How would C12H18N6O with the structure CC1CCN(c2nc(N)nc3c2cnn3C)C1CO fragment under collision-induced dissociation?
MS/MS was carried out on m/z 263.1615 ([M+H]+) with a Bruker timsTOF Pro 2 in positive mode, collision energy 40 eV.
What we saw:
{"msms": {"177.089": [100, "C7H9N6+"],"148.063": [80, "C6H6N5+"],"165.089": [50, "C6H9N6+"],"263.162": [37, "C12H19N6O+"],"245.151": [37, "C12H17N6+"],"217.119": [35, "C10H13N6+"],"203.104": [23, "C9H11N6+"],"123.067": 18,"189.090": [9, "C8H9N6+"],"164.081": 9,"202.097": 9,"79.055": [7, "C6H7+"]}}
